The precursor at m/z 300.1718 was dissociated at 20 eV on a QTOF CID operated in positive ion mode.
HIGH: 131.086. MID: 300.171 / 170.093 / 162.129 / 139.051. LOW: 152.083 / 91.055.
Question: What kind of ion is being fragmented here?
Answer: [M+H]+
Question: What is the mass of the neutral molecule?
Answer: 299.1634
Question: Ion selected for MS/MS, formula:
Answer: C17H22N3O2+
Question: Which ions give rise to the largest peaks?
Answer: 170.093 C7H12N3O2+; 139.051 C6H7N2O2+; 131.086 C10H11+
Question: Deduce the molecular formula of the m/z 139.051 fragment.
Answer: C6H7N2O2+
Question: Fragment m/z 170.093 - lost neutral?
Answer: C10H10
Question: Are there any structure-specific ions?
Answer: 91.055 = benzyl/tropylium
Question: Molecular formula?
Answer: C17H21N3O2
Question: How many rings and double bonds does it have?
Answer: 9
Question: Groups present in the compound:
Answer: amide; benzene ring
Question: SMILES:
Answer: n1c(C)noc1CCC(=O)N(C)C1CCc2ccccc2C1
